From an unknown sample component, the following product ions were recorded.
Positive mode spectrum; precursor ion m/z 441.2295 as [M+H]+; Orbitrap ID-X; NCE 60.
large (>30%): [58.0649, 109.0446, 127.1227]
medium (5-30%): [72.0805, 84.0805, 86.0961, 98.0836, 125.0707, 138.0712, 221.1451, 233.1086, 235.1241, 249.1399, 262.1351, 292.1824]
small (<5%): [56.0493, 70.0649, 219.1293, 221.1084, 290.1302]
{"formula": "C24H29FN4O3", "smiles": "COc1ccc(NC(=O)N2CCCN(C3CCN(Cc4ccc(F)cc4)C3=O)CC2)cc1", "name": "4-{1-[(4-FLUOROPHENYL)METHYL]-2-OXOPYRROLIDIN-3-YL}-N-(4-METHOXYPHENYL)-1,4-DIAZEPANE-1-CARBOXAMIDE"}
